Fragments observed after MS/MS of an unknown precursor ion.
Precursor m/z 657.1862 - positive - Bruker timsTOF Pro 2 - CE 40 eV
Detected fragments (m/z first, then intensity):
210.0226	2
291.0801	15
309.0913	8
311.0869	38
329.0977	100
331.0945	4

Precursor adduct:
[2M+H]+
Molecular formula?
C14H17FN2O4S
Which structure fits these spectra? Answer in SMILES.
O=C1NCCc2ccc(S(=O)(=O)N3CC(F)CC3CO)cc21
